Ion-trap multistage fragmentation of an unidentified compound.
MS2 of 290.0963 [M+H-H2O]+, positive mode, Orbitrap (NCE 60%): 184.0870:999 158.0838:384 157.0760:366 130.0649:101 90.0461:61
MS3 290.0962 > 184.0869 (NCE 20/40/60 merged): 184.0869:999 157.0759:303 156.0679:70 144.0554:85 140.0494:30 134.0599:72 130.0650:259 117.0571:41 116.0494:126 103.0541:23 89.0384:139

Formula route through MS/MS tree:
C14H16N3O2S+ -(C3H6O2S)-> C11H10N3+
formula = C14H17N3O3S
smiles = C(O)(CNS(=O)(=O)C1CC1)c1ccc(-n2cccn2)cc1
